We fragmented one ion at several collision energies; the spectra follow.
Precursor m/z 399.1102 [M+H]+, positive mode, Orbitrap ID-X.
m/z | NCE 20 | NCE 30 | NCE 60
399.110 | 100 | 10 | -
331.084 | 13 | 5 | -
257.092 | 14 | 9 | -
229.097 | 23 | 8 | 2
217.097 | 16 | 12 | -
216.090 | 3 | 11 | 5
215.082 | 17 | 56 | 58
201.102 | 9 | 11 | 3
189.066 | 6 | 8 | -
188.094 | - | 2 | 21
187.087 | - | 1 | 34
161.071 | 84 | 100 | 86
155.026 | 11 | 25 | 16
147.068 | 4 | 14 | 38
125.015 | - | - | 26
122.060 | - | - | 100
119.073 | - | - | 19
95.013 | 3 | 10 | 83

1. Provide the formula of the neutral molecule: C21H19ClN2O4
2. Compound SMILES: Cc1ccc(NC(=O)c2ccco2)cc1NC(=O)COc1ccc(Cl)cc1C
